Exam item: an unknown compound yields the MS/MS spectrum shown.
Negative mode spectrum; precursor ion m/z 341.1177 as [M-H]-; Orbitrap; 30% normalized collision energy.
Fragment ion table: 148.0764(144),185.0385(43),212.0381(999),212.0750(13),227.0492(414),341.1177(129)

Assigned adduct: [M-H]-. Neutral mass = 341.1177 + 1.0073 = 342.1250 Da.
38 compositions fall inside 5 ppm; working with C15H22N2O5S (+0.1 ppm; RDBE 6).
Sub-formulas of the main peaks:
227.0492 C9H11N2O3S-, loss of C6H10O2
212.0381 C9H10NO3S-, loss of C6H11NO2
185.0385 C7H9N2O2S-, loss of C8H12O3
148.0764 C9H10NO-, loss of C6H11NO4S
Suggested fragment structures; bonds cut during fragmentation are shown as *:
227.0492 *NS(=O)(=O)c1ccc(C)c(NC(C)=O)c1
212.0381 *S(=O)(=O)c1ccc(C)c(NC(C)=O)c1
185.0385 *Nc1cc(S(=O)(=O)N*)ccc1C
148.0764 *c1ccc(C)c(NC(C)=O)c1
Compound: CC(=O)Nc1cc(S(=O)(=O)NC(CC(C)C)C(=O)O)ccc1C; Formula: C15H22N2O5S
